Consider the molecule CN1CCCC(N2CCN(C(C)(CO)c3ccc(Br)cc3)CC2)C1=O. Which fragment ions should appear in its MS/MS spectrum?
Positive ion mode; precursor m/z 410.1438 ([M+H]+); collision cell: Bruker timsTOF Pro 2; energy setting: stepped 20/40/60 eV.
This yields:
[84.081, 30]; [91.054, 3]; [139.123, 11]; [198.161, 100]; [212.991, 5]; [410.143, 32]
CCS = 188.5
